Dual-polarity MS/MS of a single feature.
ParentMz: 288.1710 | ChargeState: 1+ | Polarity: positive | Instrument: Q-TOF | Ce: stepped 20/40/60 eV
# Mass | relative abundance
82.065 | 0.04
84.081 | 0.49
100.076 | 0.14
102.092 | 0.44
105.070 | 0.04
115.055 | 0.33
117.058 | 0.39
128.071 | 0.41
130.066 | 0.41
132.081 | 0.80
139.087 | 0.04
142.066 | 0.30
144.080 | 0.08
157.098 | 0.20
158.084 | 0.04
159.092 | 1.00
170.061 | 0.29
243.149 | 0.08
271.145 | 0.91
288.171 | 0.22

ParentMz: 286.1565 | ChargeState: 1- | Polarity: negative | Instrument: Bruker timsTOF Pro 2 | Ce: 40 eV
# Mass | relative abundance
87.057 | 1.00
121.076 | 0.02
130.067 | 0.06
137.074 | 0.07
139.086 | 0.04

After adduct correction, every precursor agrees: 287.1637 from 288.1710 as [M+H]+; 287.1638 from 286.1565 as [M-H]-.
{"formula": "C16H21N3O2", "fragments": "from the [M-H]- precursor, 137.074 C7H9N2O-, 130.067 C9H8N-, 87.057 C3H7N2O-", "smiles": "c1ccc2c(CC(N)C(=O)N3CCCC(O)C3)c[nH]c2c1", "name": "(2R)-2-amino-1-(3-hydroxypiperidin-1-yl)-3-(1H-indol-3-yl)propan-1-one"}
